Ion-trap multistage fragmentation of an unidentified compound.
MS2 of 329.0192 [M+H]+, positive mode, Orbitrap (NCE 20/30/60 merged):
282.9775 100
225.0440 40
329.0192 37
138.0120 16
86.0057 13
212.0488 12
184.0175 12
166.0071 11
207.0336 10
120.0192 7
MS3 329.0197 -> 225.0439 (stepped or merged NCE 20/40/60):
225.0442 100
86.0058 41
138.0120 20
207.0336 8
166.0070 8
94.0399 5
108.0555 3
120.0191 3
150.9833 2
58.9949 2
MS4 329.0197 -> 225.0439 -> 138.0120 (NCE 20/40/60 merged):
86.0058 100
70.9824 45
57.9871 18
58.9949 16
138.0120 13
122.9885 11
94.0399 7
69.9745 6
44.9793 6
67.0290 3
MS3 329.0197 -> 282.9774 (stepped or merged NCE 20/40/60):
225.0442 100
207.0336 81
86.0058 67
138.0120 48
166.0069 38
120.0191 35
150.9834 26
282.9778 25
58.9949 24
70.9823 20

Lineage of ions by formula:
C11H13N4O2S3+ -(C2H6O)-> C9H7N4OS3+
{"formula": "C11H12N4O2S3", "smiles": "CCOC(=O)c1cnc(SC)nc1Sc1nnc(C)s1", "name": "ethyl 2-(methylsulfanyl)-4-[(5-methyl-1,3,4-thiadiazol-2-yl)sulfanyl]-5-pyrimidinecarboxylate"}
